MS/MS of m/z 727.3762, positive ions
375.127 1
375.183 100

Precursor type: [2M+Na]+. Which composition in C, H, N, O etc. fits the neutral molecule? C17H28N4O2S. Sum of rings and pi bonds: 6. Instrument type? Bruker timsTOF Pro 2. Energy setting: 40 eV. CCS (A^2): 289.1.
